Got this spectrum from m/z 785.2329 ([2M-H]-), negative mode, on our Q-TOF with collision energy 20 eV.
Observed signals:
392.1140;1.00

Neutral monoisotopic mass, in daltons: 393.1213
Formula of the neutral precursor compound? C18H15F4N5O
Formula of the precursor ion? C36H29F8N10O2-
